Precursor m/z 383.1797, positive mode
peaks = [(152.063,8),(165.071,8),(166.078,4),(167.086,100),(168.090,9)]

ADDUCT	[M+H]+
FORMULA	C22H26N2O2S
FRAGMENTS	167.086 C13H11+; 166.078 C13H10+; 165.071 C13H9+
SMILES	O=C(CSC(c1ccccc1)c1ccccc1)NCCC(=O)N1CCCC1
NAME	2-[(diphenylmethyl)sulfanyl]-N-[3-oxo-3-(pyrrolidin-1-yl)propyl]acetamide
INSTRUMENT	Bruker timsTOF Pro 2
COLLISION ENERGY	40 eV
CCS	194.5
